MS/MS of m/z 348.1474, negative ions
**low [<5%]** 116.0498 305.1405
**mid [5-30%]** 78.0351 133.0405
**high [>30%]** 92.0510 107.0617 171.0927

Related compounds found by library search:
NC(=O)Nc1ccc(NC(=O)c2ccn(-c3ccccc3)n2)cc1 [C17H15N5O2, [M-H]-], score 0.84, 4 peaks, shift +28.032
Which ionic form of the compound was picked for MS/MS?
[M-H]-
Proposed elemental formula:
C19H19N5O2
MS2 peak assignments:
171.0927 C11H11N2-; 133.0405 C7H5N2O-; 107.0617 C6H7N2-; 92.0510 C6H6N-; 78.0351 C5H4N-
Which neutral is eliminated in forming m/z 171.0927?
C8H7N3O2
Unsaturation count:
13
Groups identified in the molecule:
amide, urea, benzene ring, pyrazole
Annotated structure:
CCc1c(C(=O)Nc2cccc(NC(N)=O)c2)cnn1-c1ccccc1
Instrument:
Bruker timsTOF Pro 2
CE:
40 eV
Collision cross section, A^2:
191.4
